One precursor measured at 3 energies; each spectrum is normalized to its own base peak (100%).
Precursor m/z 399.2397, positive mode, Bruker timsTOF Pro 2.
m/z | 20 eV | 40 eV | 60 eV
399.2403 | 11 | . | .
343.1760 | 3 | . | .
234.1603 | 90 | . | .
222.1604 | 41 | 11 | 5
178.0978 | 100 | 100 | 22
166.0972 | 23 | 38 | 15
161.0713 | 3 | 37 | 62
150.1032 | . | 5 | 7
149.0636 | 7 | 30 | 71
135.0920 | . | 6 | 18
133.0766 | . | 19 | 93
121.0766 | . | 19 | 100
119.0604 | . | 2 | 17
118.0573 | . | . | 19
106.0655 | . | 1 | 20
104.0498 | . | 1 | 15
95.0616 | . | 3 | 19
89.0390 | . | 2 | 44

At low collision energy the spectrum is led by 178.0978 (C9H12N3O+); at high energy, 121.0766 (C7H9N2+) takes over.
Which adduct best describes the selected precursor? [M+H]+. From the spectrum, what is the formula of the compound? C22H30N4O3. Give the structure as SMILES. COCc1ccc(C(=O)NCC2CC(=O)N(C(C)(C)C)C2c2cnn(C)c2)cc1.
